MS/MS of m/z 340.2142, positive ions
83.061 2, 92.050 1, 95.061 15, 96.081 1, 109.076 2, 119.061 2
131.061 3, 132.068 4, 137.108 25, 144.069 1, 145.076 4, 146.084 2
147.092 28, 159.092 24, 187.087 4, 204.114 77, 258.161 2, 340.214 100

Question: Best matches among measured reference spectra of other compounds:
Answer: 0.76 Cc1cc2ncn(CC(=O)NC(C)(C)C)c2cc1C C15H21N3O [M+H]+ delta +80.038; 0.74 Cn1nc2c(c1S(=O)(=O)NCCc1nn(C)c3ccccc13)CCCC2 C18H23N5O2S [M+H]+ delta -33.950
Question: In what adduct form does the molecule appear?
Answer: [M+H]+
Question: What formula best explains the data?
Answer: C19H25N5O
Question: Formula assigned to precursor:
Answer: C19H26N5O+
Question: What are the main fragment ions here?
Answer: 204.114 C11H14N3O+, 147.092 C9H11N2+, 137.108 C8H13N2+
Question: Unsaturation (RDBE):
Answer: 10
Question: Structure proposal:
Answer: n1(CC(=O)NC(c2cnn(C)c2)C(C)C)c(CC)nc2ccccc21
Question: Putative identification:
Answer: 2-(2-ethyl-1H-1,3-benzodiazol-1-yl)-N-[2-methyl-1-(1-methyl-1H-pyrazol-4-yl)propyl]acetamide
Question: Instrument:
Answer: Bruker timsTOF Pro 2
Question: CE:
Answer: stepped 20/40/60 eV
Question: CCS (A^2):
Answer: 187.1
